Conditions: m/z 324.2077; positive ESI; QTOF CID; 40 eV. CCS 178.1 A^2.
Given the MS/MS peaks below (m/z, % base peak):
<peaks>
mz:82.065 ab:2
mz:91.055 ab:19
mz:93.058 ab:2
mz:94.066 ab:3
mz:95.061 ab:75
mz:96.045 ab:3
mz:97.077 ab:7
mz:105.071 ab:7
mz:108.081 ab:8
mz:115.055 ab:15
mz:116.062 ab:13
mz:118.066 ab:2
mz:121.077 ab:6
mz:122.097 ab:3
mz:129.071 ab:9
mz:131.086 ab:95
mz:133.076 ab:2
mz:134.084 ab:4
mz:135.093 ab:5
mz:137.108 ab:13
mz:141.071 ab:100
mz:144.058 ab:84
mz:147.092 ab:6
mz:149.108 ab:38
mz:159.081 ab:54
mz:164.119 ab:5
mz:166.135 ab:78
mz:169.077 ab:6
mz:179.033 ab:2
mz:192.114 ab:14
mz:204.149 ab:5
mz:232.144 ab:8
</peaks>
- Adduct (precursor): [M+H]+
- Determine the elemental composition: C20H25N3O
- Putative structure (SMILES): Cc1ccccc1C1CC1C(=O)N1CCC(Cc2cnn(C)c2)C1
- Identified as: 1-methyl-4-({1-[2-(2-methylphenyl)cyclopropanecarbonyl]pyrrolidin-3-yl}methyl)-1H-pyrazole
